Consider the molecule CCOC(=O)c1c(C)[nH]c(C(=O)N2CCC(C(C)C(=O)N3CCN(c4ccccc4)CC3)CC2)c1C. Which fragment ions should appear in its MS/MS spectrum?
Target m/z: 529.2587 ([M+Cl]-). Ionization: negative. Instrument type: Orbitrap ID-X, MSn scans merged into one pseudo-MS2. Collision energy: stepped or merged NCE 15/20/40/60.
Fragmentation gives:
    118.067 | 96 "C8H8N-"
    159.043 | 106
    161.109 | 140 "C10H13N2-"
    163.088 | 88 "C9H11N2O-"
    209.094 | 112 "C10H13N2O3-"
    235.109 | 308 "C12H15N2O3-"
    331.167 | 155 "C18H23N2O4-"
    493.282 | 999 "C28H37N4O4-"
    529.258 | 402
